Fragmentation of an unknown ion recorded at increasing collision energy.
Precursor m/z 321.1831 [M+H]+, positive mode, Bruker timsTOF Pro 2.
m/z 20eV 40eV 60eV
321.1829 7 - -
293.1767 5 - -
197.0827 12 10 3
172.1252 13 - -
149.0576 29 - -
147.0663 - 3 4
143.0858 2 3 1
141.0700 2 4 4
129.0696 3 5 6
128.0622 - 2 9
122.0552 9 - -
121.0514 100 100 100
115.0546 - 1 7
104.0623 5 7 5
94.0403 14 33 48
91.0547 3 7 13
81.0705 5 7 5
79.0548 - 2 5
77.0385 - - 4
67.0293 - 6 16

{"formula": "C18H20N6", "smiles": "c1ccc(C2N(c3nccn4nnnc34)CC23CCCCC3)cc1"}
